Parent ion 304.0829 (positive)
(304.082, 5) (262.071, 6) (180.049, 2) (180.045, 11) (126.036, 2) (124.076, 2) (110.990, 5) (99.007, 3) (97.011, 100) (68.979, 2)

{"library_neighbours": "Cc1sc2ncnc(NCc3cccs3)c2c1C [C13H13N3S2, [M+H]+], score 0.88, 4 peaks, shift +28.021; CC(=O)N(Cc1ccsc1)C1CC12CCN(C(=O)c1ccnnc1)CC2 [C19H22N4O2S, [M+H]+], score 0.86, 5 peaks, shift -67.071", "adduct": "[M+H-NH3]+", "formula": "C16H20N2OS2", "fragments": "262.071 C14H16NS2+, 97.011 C5H5S+", "smiles": "NC1(CC(=O)N(Cc2cccs2)Cc2cccs2)CCC1", "instrument": "Bruker timsTOF Pro 2", "collision_energy": "stepped 20/40/60 eV", "ccs": "165.9"}
